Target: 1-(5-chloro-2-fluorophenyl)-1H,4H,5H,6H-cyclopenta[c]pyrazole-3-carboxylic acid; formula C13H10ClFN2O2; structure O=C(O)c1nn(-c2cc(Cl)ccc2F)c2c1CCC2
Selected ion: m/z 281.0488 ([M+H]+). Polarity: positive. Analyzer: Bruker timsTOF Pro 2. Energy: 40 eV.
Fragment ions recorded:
data = [(128.9912, 28), (156.0020, 82), (169.0099, 781), (185.0642, 36), (186.0670, 49), (194.0172, 30), (199.0683, 25), (200.0744, 33), (207.0125, 73), (208.0329, 26), (227.0619, 37), (235.0437, 105), (261.0228, 34), (263.0392, 1000)]
CCS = 159.8
